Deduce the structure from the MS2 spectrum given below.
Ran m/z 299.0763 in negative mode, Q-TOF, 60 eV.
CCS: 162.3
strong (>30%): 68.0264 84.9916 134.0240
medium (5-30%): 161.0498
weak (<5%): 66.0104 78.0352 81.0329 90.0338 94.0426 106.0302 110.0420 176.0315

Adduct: [M-H]-
Formula: C12H11F3N4O2
Smiles: CC(C(=O)Nc1ccc(OC(F)(F)F)cc1)n1cncn1
